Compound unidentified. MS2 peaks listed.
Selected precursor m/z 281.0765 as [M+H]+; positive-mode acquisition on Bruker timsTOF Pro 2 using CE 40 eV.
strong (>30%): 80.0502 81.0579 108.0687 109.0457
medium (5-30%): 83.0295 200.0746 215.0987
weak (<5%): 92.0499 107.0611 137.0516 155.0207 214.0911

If [M+H]+ is correct, the neutral compound is 281.0765 - 1.0073 = 280.0692 Da.
44 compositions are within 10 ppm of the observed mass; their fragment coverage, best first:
C10H14F2N2O3S -0.3 ppm, 100%
C13H13FN2O2S +3.7 ppm, 100%
C8H11F3N6S -9.2 ppm, 100%
Both C13H13FN2O2S and C8H11F3N6S account for the product ions equally. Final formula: C13H13FN2O2S (+3.7 ppm, RDBE 8).
Top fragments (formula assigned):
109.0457 C7H6F+, loss of C6H8N2O2S; fluorobenzyl
108.0687 C6H8N2+, loss of C7H6FO2S
92.0499 C6H6N+, loss of C7H8FNO2S
Fragmentation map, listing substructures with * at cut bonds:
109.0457 *c1ccc(F)c(C)c1
108.0687 *Nc1cc(C)ccn1
92.0499 *c1cc(C)ccn1
Final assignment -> 4-fluoro-3-methyl-N-(4-methylpyridin-2-yl)benzene-1-sulfonamide, C13H13FN2O2S, O=S(=O)(Nc1cc(C)ccn1)c1ccc(F)c(C)c1
